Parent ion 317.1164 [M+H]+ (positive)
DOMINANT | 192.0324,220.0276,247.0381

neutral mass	316.1091
candidate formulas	C16H17ClN4O (+0.1 ppm), C12H26FO2PS2 (-1.5 ppm), C9H14ClFN10 (+5.0 ppm); 29 CHNOPSFCl formulas within 5 ppm
formula	C16H17ClN4O
rdbe	10
smiles	CC(C)CCn1cnc2c(cnn2-c2cccc(Cl)c2)c1=O
instrument	Orbitrap ID-X
collision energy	NCE 60
